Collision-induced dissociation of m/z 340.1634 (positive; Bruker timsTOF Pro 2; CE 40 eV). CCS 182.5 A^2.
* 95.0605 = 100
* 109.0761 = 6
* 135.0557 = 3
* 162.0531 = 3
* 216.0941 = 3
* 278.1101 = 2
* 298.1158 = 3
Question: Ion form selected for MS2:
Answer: [M+H]+
Question: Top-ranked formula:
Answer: C17H20F3N3O
Question: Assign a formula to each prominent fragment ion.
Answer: 298.1158 C14H15F3N3O+; 162.0531 C7H7F3N+; 109.0761 C6H9N2+; 95.0605 C5H7N2+
Question: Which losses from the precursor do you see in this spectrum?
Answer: C3H6 (propene) to 298.1158
Question: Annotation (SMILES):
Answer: CC(C)N(C(=O)CCc1cnn(C)c1)c1cccc(C(F)(F)F)c1
Question: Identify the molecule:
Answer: 3-(1-methyl-1H-pyrazol-4-yl)-N-(propan-2-yl)-N-[3-(trifluoromethyl)phenyl]propanamide
